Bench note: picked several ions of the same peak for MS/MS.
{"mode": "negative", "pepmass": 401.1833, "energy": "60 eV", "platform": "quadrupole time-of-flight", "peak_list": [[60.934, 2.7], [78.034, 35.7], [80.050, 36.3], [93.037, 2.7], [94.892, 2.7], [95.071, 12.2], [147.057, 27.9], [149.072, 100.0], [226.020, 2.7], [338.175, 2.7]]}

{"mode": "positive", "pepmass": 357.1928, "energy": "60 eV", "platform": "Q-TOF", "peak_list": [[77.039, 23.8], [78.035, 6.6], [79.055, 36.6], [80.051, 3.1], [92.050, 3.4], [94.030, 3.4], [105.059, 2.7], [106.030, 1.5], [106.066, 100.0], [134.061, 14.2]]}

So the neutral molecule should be 356.1851 from 401.1833 as [M+HCOO]-, 356.1855 from 357.1928 as [M+H]+.
Question: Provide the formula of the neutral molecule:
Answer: C19H24N4O3
Question: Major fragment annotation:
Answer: from the [M+HCOO]- precursor, 149.072 C8H9N2O-; 147.057 C8H7N2O-; 80.050 C5H6N-; 78.034 C5H4N-
Question: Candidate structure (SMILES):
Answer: O=C(NCC1CC(c2nc(C3CC3)no2)CC1O)c1cccn1C1CC1
